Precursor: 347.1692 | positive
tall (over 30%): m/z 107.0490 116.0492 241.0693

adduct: [M+Na]+
neutral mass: 324.1798
formula: C15H24N4O4
groups: ester, methoxy, urea, imidazole
smiles: COC(=O)c1c(NC(=O)NCCCC(C)C)nc2n1CCOC2
instrument: Orbitrap ID-X
collision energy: 60% (normalized)
